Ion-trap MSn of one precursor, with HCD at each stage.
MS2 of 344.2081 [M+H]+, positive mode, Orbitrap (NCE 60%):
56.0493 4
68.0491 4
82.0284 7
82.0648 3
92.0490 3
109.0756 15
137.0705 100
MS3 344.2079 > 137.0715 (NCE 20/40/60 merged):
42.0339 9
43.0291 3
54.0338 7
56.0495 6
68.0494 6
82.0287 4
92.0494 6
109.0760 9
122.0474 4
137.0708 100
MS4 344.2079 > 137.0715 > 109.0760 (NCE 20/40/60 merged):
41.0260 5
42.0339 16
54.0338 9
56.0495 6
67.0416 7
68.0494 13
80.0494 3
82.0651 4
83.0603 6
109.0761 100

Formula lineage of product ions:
C18H26N5O2+ -(C11H17N3O)-> C7H9N2O+ -(CO)-> C6H9N2+
Question: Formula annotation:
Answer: C18H25N5O2
Question: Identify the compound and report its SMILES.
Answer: CCc1nn(C)cc1C(=O)N1CCC2CCC21c1nnc(C(C)C)o1
